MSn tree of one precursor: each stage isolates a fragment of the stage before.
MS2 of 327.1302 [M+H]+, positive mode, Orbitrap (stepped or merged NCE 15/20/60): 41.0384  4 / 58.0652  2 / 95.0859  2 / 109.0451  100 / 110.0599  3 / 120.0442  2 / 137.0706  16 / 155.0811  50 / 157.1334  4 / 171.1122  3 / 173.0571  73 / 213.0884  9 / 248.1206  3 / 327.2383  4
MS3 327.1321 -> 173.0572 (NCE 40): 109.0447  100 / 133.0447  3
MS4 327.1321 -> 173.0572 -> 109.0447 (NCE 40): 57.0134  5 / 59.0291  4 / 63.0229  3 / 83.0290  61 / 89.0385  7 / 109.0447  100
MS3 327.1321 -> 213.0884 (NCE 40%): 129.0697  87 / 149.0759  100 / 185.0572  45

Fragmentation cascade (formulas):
C16H18F3N2O2+ -(C7H10N2O2)-> C9H8F3+
MolecularFormula: C16H17F3N2O2. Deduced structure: N1=C(C2CC2)CC(C(=O)NC(CC(F)(F)F)c2ccccc2)O1.
